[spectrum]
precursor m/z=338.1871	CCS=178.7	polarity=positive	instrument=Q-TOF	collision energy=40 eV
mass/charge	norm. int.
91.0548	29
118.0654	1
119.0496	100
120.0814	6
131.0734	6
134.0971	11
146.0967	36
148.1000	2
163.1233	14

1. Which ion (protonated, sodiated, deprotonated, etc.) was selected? [M+H]+
2. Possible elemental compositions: C15H26F3N3S (-0.4 ppm), C17H24FN3O3 (-1.0 ppm), C20H23N3O2 (+2.4 ppm); 30 CHNOPSFCl formulas within 10 ppm
3. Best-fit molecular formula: C20H23N3O2
4. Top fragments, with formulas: 163.1233 C10H15N2+; 146.0967 C10H12N+; 134.0971 C9H12N+; 119.0496 C8H7O+; 91.0548 C7H7+
5. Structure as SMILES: c1cccc2c1CN(C(=O)CNC(=O)c1ccccc1C)CCN2C
6. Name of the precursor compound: 2-methyl-N-[2-(1-methyl-2,3,4,5-tetrahydro-1H-1,4-benzodiazepin-4-yl)-2-oxoethyl]benzamide
